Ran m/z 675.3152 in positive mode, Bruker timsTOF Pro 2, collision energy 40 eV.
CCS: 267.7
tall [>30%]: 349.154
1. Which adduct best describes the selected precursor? [2M+Na]+
2. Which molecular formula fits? C19H22N2O3
